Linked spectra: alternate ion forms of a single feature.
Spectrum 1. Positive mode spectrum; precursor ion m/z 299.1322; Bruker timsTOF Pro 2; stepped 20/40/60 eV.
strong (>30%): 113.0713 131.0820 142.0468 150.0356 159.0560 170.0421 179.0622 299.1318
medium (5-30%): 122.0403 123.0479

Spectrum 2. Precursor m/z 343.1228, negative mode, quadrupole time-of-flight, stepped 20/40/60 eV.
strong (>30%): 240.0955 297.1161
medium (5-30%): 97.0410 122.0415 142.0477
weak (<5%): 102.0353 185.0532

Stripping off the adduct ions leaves 298.1249 from 299.1322 as [M+H]+; 298.1246 from 343.1228 as [M+HCOO]-.
FORMULA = C13H16F2N4O2
FRAGMENTS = from the [M+HCOO]- precursor, 297.1161 C13H15F2N4O2-, 240.0955 C11H12F2N3O-, 142.0477 C7H6F2N-, 122.0415 C7H5FN-, 97.0410 C4H5N2O-
SMILES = c1nc(C(C)(F)F)ccc1C(=O)N1CC(NC(=O)NC)C1
